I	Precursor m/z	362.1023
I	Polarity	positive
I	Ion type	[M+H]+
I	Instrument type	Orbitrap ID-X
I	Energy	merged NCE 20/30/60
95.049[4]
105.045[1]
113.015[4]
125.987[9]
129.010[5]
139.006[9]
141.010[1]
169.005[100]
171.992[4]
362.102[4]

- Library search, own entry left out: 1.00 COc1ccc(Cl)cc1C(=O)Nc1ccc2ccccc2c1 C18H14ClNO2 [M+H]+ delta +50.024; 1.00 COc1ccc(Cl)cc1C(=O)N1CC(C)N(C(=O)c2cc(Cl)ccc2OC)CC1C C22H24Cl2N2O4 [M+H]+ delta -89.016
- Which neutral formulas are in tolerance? C12H25FNO4PS2 (+1.0 ppm), C16H16ClN5O3 (+2.4 ppm), C14H12FN7O4 (+4.3 ppm); 53 CHNOPSFCl formulas within 5 ppm
- State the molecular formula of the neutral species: C16H16ClN5O3
- Annotated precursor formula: C16H17ClN5O3+
- Structural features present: amide, methoxy, benzene ring, pyrazole, aryl chloride
- Annotated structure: COc1ccc(Cl)cc1C(=O)Nc1nnc(-c2ccnn2C(C)C)o1
